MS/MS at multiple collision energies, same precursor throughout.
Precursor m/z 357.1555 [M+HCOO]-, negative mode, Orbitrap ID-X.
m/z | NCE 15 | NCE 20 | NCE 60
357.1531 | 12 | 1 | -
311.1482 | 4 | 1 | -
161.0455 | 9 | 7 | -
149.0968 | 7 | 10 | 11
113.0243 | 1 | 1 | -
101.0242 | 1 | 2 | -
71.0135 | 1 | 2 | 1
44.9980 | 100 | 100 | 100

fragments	149.0968 C10H13O-; 44.9980 CHO2-
formula	C16H24O6
smiles	Cc1ccc(C(C)C)c(OC2OC(CO)C(O)C(O)C2O)c1
name	Thymol beta-D-glucopyranoside
main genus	Chiliadenus
